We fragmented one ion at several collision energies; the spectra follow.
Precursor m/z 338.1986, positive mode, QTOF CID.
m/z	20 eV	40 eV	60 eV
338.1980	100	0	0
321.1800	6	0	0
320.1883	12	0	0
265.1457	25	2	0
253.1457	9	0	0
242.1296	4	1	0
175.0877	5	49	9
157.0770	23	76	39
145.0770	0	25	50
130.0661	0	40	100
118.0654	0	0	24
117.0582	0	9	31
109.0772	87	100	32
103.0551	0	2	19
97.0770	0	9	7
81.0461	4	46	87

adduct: [M+H]+
fragments: 320.1883 C19H22N5+, 175.0877 C10H11N2O+, 157.0770 C10H9N2+, 145.0770 C9H9N2+, 109.0772 C6H9N2+, 81.0461 C4H5N2+
formula: C19H23N5O
name: (2S,3S)-N-[(1-ethyl-1H-pyrazol-5-yl)methyl]-2-(1-phenyl-1H-pyrazol-5-yl)oxolan-3-amine
smiles: CCn1nccc1CNC1CCOC1c1ccnn1-c1ccccc1
